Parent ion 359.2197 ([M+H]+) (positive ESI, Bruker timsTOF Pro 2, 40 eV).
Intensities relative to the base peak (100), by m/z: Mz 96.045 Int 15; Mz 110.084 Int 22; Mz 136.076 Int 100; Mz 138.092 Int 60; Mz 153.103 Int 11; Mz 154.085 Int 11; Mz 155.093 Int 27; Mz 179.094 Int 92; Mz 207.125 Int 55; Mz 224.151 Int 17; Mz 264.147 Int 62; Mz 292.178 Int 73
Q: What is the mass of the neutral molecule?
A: 358.2117
Q: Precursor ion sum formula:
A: C18H27N6O2+
Q: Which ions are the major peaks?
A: 292.178 C14H22N5O2+, 264.147 C12H18N5O2+, 179.094 C8H11N4O+, 138.092 C8H12NO+, 136.076 C8H10NO+
Q: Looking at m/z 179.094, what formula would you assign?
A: C8H11N4O+
Q: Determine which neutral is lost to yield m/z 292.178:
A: C4H5N
Q: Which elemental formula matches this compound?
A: C18H26N6O2
Q: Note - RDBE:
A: 9
Q: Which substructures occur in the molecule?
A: amide, tertiary amine, aniline nitrogen, pyrrolidine, pyrimidine
Q: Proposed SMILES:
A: CN(Cc1cc(=O)[nH]c(N)n1)C1CCN(C(=O)CCCn2cccc2)C1
